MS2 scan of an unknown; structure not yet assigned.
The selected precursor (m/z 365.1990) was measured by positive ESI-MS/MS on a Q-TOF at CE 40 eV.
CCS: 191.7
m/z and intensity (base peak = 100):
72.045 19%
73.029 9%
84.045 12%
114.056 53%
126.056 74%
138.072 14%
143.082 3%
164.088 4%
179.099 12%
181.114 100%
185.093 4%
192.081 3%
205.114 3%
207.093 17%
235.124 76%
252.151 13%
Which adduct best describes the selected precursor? [M+H]+. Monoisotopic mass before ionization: 364.1911. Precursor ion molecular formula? C18H26FN4O3+. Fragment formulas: 235.124 C13H16FN2O+, 207.093 C11H12FN2O+, 181.114 C10H14FN2+, 114.056 C5H8NO2+, 72.045 C3H6NO+. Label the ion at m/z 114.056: C5H8NO2+. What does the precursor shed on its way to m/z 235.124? C5H10N2O2. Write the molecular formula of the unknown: C18H25FN4O3. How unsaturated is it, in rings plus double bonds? 8. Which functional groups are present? amide; aniline nitrogen; benzene ring; piperazine; aryl fluoride. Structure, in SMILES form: C(=O)(CCNC(C)=O)NCCC(=O)N1CCN(c2ccc(F)cc2)CC1.
